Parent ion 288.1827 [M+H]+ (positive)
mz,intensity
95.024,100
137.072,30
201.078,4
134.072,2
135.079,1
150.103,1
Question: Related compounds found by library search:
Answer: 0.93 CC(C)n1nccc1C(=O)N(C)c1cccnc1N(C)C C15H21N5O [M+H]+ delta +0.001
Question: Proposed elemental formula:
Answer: C15H21N5O
Question: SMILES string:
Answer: CC(C)n1ccc(C(=O)N(C)c2cccnc2N(C)C)n1
Question: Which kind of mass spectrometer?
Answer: Bruker timsTOF Pro 2
Question: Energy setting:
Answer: 40 eV
Question: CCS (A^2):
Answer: 168.4
